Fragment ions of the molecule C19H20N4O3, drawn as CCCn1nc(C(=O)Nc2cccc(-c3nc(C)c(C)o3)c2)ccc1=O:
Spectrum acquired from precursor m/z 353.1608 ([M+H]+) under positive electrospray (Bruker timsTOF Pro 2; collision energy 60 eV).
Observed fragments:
Dominant (>30%): 95.0129 / 118.0289 [C7H4NO+] / 146.0241 [C8H4NO2+] / 215.0824 [C12H11N2O2+] | Intermediate (5-30%): 67.0181 [C4H3O+] / 79.0547 [C6H7+] / 90.0339 [C6H4N+] / 95.0243 [C4H3N2O+] / 123.0193 [C5H3N2O2+] / 145.0404 [C8H5N2O+] / 165.0657 [C8H9N2O2+] / 171.0548 [C10H7N2O+] / 173.0737 / 189.1018 [C11H13N2O+]
CCS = 196.4
